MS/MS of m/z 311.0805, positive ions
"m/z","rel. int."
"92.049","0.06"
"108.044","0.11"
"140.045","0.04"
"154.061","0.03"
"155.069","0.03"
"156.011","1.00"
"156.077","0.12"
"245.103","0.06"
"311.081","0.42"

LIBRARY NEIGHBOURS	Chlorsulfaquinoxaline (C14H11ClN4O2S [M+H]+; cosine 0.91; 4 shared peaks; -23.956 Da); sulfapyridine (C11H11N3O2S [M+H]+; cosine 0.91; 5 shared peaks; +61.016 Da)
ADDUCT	[M+H]+
FORMULA	C12H14N4O4S
PRECURSOR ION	C12H15N4O4S+
RDBE	8
CLASS	Benzene and substituted derivatives / Benzenesulfonamides
GROUPS	methoxy, aniline nitrogen, sulfonamide, benzene ring, pyrimidine
SMILES	COc1ncnc(NS(=O)(=O)c2ccc(N)cc2)c1OC
NAME	Sulfadoxine
INSTRUMENT	Orbitrap ID-X
COLLISION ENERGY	NCE 20%
